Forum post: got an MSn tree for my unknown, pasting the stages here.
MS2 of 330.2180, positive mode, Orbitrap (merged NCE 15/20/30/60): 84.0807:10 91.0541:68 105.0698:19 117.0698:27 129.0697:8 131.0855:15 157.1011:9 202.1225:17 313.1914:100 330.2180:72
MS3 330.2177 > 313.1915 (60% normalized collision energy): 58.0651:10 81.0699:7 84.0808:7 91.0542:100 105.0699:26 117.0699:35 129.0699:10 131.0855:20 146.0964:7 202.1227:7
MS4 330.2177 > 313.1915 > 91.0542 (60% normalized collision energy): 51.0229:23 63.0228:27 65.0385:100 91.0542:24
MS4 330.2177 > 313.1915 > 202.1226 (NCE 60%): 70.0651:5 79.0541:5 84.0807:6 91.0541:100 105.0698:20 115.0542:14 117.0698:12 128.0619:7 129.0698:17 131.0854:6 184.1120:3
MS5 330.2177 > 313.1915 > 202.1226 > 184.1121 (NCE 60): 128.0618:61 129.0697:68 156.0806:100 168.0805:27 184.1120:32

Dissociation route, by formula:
C19H28N3O2+ -(H3N)-> C19H25N2O2+ -(C12H18N2O2)-> C7H7+
C19H28N3O2+ -(H3N)-> C19H25N2O2+ -(C6H9NO)-> C13H16NO+ -(H2O)-> C13H14N+
ADDUCT	[M+H]+
FORMULA	C19H27N3O2
SMILES	NC(=O)N1CCCC(C(=O)N2CCCC(c3ccccc3)CC2)C1
